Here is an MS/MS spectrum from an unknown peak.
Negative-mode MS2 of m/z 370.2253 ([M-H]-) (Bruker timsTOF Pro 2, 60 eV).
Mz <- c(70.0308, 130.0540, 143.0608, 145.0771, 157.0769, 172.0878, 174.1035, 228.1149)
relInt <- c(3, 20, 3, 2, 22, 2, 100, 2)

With [M-H]- as the ion type, we get M = 370.2253 + 1.0073 = 371.2326.
Against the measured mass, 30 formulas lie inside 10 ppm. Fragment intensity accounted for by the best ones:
C20H29N5O2 +1.2 ppm, 100%
C18H28F3N5 +7.8 ppm, 98%
C15H27F2N9 -8.5 ppm, 98%
No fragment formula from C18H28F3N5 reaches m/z 70.0308, yet C20H29N5O2 explains it as C3H4NO-.
Fragments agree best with C20H29N5O2, which has 9 rings plus double bonds and a +1.2 ppm error.
Fragment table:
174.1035 C10H12N3-, loss of C10H16N2O2
157.0769 C10H9N2-, loss of C10H19N3O2
143.0608 C9H7N2-, loss of C11H21N3O2
130.0540 C8H6N2-, loss of C12H22N3O2
Substructures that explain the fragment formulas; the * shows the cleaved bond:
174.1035 *NCCCc1nc2ccccc2[nH]1
157.0769 *CCCc1nc2ccccc2[nH]1
143.0608 *CCc1nc2ccccc2[nH]1
130.0540 *Cc1nc2ccccc2[nH]1
Annotated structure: N-[3-(1H-1,3-benzodiazol-2-yl)propyl]-3-[(cyclohexylcarbamoyl)amino]propanamide (C20H29N5O2), O=C(CCNC(=O)NC1CCCCC1)NCCCc1nc2ccccc2[nH]1
